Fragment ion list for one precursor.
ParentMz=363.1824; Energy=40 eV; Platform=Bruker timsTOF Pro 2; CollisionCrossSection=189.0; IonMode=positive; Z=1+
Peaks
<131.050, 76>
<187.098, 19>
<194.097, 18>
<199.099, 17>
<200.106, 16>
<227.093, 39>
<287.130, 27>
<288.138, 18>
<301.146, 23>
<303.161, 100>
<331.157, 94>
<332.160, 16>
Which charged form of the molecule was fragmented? [M+H]+. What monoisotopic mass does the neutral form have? 362.1743. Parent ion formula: C21H23N4O2+. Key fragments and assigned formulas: 331.157 C20H19N4O+; 303.161 C19H19N4+; 131.050 C9H7O+. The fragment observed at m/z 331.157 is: C20H19N4O+. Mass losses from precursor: CH4O (methanol) to 331.157. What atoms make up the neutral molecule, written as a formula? C21H22N4O2. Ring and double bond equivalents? 13. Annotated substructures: amide, methoxy, benzene ring. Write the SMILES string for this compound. COCc1cccc(CC(=O)Nc2cccc(-c3nc(C4CC4)n[nH]3)c2)c1. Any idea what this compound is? N-[3-(3-cyclopropyl-1H-1,2,4-triazol-5-yl)phenyl]-2-[3-(methoxymethyl)phenyl]acetamide.
